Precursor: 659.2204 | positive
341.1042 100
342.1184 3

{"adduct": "[2M+Na]+", "formula": "C15H18N4O2S", "instrument": "Bruker timsTOF Pro 2", "collision_energy": "20 eV", "ccs": "237.3"}
